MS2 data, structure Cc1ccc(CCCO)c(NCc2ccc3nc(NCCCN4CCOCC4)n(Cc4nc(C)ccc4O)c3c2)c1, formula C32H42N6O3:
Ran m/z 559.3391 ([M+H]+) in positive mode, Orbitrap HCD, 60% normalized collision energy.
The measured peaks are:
pk 186.1025 1000 / pk 128.1068 510 / pk 250.0973 340 / pk 100.0756 121 / pk 122.0599 113 / pk 187.1104 92 / pk 273.1706 69 / pk 131.0603 49
